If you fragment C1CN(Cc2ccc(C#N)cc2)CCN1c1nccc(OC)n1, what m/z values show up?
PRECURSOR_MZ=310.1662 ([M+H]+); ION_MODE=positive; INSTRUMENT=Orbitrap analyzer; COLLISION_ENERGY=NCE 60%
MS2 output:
strong (>30%): 91.054 [C7H7+] 116.049 [C8H6N+] 126.066 [C5H8N3O+] 152.082 [C7H10N3O+]
medium (5-30%): 95.060 [C5H7N2+] 109.039 [C5H5N2O+] 109.064 121.064
